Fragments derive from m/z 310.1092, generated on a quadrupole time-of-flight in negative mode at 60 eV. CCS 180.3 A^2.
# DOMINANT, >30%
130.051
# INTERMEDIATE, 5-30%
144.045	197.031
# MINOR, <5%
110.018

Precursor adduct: [M-H]-. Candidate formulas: C15H18FNO5 (-1.4 ppm), C12H18N5O3P (+5.6 ppm), C13H23F2NOS2 (-7.8 ppm), C8H18ClF4N5O (+9.2 ppm); 42 CHNOPSFCl formulas within 10 ppm. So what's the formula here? C15H18FNO5. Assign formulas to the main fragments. 144.045 C9H6NO-, 130.051 C5H8NO3-, 110.018 C6H3FO-. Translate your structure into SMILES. COc1cccc(CCC(=O)N2CCOC(C(=O)O)C2)c1F.
